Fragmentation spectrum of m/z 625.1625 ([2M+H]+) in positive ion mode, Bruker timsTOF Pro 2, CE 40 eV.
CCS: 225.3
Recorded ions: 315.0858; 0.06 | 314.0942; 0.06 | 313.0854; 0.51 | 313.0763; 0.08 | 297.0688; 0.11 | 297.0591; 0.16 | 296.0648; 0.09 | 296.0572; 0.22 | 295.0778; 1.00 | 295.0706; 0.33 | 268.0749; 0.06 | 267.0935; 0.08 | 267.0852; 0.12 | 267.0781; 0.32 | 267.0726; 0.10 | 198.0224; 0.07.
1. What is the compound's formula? C13H16N2O5S
2. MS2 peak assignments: 313.0854 C13H17N2O5S+; 267.0781 C12H15N2O3S+; 198.0224 C8H8NO3S+
3. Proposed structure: c1c(S(=O)(=O)N2CCC(C(=O)O)C2)ccc(C)c1C(N)=O
